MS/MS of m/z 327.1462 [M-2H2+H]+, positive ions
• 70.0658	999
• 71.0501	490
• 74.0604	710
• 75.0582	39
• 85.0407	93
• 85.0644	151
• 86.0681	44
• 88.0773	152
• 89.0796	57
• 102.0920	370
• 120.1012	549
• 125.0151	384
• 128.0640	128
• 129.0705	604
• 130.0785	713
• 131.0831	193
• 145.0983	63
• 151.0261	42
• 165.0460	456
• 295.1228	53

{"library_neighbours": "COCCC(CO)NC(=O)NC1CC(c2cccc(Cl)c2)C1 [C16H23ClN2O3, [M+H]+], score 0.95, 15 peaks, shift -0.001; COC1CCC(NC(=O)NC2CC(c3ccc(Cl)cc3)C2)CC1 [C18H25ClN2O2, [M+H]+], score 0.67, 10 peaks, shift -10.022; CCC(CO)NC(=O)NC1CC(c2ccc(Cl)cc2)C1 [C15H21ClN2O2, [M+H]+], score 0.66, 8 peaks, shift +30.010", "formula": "C17H22N4O3", "rdbe": "9", "groups": "alcohol, urea, benzene ring, pyrazole", "smiles": "C(=O)(Nc1cc(CC)nn1C)NC1(CO)CCOc2ccccc21", "instrument": "Bruker timsTOF Pro 2", "collision_energy": "40 eV", "ccs": "179.5"}
